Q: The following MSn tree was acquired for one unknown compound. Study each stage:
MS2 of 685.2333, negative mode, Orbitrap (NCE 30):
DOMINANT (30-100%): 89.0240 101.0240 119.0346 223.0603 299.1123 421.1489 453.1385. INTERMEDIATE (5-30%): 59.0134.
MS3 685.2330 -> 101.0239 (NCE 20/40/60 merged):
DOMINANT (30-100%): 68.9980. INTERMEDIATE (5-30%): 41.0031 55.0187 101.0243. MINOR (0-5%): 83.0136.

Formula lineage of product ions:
C31H41O17- -(C27H36O14)-> C4H5O3-
Adduct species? [M-H]-
Suggest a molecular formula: C31H42O17
Assign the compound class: Lipids and lipid-like molecules / Saccharolipids
NP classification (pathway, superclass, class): Terpenoids / Monoterpenoids
Structure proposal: CC=C1C(OC2OC(CO)C(O)C(O)C2O)OC=C(C(=O)OC)C1CC(=O)OCC1OC(OCCc2ccc(O)cc2)C(O)C(O)C1O
Compound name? Nuezhenide
Which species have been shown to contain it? Ligustrum lucidum, Ligustrum japonicum, Syringa vulgaris and 5 more
